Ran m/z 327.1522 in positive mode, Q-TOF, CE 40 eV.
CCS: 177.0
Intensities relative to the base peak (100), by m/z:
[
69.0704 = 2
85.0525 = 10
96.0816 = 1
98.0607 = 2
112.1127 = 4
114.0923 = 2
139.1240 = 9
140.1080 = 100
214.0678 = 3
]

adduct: [M+H]+
formula: C16H20F2N2O3
fragments: 214.0678 C10H10F2NO2+; 140.1080 C8H14NO+; 139.1240 C8H15N2+; 112.1127 C7H14N+; 85.0525 C4H7NO+
smiles: O=C(COc1cc(F)ccc1F)NCCN1CCCCCC1=O
